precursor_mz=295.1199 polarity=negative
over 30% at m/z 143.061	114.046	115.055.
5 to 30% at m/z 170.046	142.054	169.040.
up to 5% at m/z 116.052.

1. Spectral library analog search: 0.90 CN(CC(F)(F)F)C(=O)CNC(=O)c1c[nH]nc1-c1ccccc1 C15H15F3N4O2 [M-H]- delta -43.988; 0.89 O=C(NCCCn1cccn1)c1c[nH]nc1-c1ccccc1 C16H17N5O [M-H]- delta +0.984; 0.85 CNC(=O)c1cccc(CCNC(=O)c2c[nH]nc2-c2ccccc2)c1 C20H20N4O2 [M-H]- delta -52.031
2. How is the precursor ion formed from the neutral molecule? [M-H]-
3. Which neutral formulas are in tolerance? C16H16N4O2 (-0.5 ppm), C8H20N6O4S (+1.7 ppm), C12H12N10 (+8.6 ppm), C8H17FN6O5 (+9.2 ppm); 30 CHNOPSFCl formulas within 10 ppm
4. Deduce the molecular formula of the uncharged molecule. C16H16N4O2
5. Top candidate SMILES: N#CCC1(O)CCN(C(=O)c2c[nH]nc2-c2ccccc2)C1
6. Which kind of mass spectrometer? Bruker timsTOF Pro 2
7. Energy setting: 60 eV
8. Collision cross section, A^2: 179.7
